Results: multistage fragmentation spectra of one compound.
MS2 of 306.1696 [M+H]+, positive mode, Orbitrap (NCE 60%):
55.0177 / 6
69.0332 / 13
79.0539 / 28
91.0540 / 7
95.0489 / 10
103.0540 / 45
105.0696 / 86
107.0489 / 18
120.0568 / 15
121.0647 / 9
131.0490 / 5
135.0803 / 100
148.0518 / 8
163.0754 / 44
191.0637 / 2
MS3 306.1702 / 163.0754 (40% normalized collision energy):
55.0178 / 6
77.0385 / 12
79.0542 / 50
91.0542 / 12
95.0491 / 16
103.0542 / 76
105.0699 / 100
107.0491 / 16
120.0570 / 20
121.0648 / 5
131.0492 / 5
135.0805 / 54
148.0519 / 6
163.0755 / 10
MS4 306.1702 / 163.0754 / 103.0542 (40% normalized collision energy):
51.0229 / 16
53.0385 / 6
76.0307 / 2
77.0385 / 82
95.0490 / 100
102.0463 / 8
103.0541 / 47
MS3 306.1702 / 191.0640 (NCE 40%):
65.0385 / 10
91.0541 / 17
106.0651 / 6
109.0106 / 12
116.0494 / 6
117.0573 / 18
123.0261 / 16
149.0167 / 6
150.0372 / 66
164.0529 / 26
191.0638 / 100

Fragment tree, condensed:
C17H24NO4+, minus C7H13NO2 gives C10H11O2+, minus C2H4O2 gives C8H7+
Formula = C17H23NO4
Smiles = CCC1OCCC1C(=O)NC1CCOc2ccc(OC)cc21
Name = (2RS,3SR)-2-ethyl-N-[(4S)-6-methoxy-3,4-dihydro-2H-1-benzopyran-4-yl]oxolane-3-carboxamide
